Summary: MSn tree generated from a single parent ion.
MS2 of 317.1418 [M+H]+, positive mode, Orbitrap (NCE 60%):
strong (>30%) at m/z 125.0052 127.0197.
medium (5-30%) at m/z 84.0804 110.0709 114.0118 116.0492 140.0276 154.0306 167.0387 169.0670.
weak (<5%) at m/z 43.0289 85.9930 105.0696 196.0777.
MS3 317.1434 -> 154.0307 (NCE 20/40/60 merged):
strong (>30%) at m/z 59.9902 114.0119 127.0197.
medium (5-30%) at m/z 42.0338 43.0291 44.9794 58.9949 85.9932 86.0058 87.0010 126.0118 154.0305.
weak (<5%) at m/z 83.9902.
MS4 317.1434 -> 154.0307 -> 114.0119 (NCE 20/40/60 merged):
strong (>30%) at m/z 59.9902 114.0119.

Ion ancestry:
C16H21N4OS+ -(C11H15O)-> C5H6N4S+ -(C2H2N)-> C3H4N3S+
- What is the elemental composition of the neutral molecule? C16H20N4OS
- Write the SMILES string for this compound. CCCCc1nnc2sc(COc3ccc(C)c(C)c3)nn12
- Name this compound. 3-butyl-6-[(3,4-dimethylphenoxy)methyl][1,2,4]triazolo[3,4-b][1,3,4]thiadiazole
